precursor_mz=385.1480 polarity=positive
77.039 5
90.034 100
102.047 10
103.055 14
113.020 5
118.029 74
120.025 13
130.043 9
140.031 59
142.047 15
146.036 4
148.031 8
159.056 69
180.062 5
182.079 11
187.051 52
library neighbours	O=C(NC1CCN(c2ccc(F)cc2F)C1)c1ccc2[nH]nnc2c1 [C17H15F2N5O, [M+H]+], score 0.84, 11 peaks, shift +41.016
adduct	[M+H]+
neutral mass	384.1398
formula	C20H18F2N4O2
groups	amide, aniline nitrogen, benzene ring, pyrrolidine, aryl fluoride
smiles	Cc1nnc(-c2cccc(C(=O)NC3CCN(c4c(F)cccc4F)C3)c2)o1
name	N-[1-(2,6-difluorophenyl)pyrrolidin-3-yl]-3-(5-methyl-1,3,4-oxadiazol-2-yl)benzamide
instrument	Bruker timsTOF Pro 2
collision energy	60 eV
ccs	195.8
